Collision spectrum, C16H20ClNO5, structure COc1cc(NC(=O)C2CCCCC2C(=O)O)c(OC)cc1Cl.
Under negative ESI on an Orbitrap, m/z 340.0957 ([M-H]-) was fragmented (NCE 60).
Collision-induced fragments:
Peak m/z	I
155.985	1.00
171.008	0.67
109.065	0.30
153.055	0.13
182.972	0.08
125.060	0.03
197.995	0.02
266.058	0.02
264.042	0.02
